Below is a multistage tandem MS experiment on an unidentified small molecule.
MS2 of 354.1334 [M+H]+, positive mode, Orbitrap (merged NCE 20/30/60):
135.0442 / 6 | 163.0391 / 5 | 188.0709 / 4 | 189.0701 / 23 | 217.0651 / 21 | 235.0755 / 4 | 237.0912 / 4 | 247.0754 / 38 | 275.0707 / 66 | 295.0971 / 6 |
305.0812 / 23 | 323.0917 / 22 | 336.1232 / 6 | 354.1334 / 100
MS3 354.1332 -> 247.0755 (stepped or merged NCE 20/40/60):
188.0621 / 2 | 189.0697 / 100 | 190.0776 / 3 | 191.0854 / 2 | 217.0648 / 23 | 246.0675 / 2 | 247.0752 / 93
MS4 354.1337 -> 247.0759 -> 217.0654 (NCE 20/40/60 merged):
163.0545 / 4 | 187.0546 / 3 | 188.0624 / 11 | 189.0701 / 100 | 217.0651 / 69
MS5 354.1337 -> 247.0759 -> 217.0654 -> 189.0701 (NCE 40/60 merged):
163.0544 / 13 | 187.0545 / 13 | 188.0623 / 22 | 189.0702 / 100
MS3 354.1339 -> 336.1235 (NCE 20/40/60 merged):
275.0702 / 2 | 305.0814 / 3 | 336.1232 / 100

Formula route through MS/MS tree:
C20H20NO5+ -(C3H9NO3)-> C17H11O2+ -(CH2O)-> C16H9O+ -(CO)-> C15H9+
C20H20NO5+ -(H2O)-> C20H18NO4+
What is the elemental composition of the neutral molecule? C20H19NO5. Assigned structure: CN1Cc2c(ccc3c2OCO3)C2C(O)Cc3cc4c(cc3C21)OCO4. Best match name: Chelidonine. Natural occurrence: Chelidonium majus, Stylophorum diphyllum, among others.
